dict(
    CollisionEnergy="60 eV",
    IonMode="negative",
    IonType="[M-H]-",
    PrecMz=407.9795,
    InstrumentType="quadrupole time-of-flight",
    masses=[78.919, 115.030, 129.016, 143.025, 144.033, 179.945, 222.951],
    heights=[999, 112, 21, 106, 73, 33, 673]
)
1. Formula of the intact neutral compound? C16H10BrF2N3O3
2. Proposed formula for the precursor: C16H9BrF2N3O3-
3. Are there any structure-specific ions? 78.919 = bromide
4. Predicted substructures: amide, phenol, benzene ring, aryl fluoride, aryl bromide
5. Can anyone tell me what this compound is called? N-{[5-(3-bromophenyl)-1,2,4-oxadiazol-3-yl]methyl}-2,4-difluoro-6-hydroxybenzamide
6. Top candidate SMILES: O=C(NCc1noc(-c2cccc(Br)c2)n1)c1c(O)cc(F)cc1F
